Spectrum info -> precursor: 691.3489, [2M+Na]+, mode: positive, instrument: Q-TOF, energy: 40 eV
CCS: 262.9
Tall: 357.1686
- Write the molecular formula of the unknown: C20H22N4O
- Proposed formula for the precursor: C40H44N8NaO2+
